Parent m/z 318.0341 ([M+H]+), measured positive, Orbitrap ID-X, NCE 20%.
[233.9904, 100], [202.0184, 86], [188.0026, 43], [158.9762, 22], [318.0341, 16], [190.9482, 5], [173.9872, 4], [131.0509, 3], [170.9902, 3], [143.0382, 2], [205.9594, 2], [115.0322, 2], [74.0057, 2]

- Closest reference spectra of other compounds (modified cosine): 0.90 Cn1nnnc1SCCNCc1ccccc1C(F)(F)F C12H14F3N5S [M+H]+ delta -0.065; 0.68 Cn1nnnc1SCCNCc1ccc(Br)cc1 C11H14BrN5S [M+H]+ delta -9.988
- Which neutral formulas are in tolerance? C11H13Cl2N5S (-0.2 ppm), C9H9ClFN7OS (+2.0 ppm), C9H17ClNO5PS (+4.6 ppm); 38 CHNOPSFCl formulas within 5 ppm
- From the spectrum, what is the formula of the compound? C11H13Cl2N5S
- Looking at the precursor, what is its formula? C11H14Cl2N5S+
- Product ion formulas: 233.9904 C9H10Cl2NS+, 202.0184 C9H10Cl2N+, 173.9872 C7H6Cl2N+, 158.9762 C7H5Cl2+
- The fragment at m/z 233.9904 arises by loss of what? C2H4N4
- What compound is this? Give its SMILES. Cn1nnnc1SCCNCc1c(Cl)cccc1Cl
